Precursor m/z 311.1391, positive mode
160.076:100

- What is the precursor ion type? [M+H]+
- Anyone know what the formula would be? C18H18N2O3
- What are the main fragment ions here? 160.076 C10H10NO+
- Number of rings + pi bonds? 11
- Structure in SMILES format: O=C(COc1ccccc1)NC1CC(=O)N(c2ccccc2)C1
- Which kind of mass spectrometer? Orbitrap ID-X
- Energy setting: 30% (normalized)
